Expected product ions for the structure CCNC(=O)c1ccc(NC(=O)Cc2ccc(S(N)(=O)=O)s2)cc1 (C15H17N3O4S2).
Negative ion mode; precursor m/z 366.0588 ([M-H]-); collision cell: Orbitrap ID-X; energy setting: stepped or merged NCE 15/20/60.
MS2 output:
<MZ>366.0581 189.0663 175.9840 94.9956 79.9807 78.9728 77.9650 63.9619 61.9701</MZ>
<height>13 3 100 7 77 4 11 4 15</height>
<ion>"C15H16N3O4S2-" "C10H9N2O2-" "C5H6NO2S2-" "C5H3S-" "H2NO2S-" "HNO2S-" "NO2S-" "O2S-" "NOS-"</ion>
